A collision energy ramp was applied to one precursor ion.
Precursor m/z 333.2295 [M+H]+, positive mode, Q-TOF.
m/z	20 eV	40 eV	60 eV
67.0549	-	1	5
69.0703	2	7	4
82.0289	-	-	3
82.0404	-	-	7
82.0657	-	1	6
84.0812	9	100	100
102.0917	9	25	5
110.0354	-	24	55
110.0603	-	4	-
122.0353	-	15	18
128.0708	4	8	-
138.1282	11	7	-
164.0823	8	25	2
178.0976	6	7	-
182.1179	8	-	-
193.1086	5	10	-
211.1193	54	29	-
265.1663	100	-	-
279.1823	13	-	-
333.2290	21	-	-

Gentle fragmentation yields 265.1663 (C13H21N4O2+) as the main ion, while stronger fragmentation makes 84.0812 (C5H10N+) the main ion.
What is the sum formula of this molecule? C18H28N4O2. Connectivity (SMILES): CC(C1CC1)n1cc(NC(=O)N2CCCC(OCC3CC3)C2)cn1. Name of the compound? N-[1-(1-cyclopropylethyl)-1H-pyrazol-4-yl]-3-(cyclopropylmethoxy)piperidine-1-carboxamide.
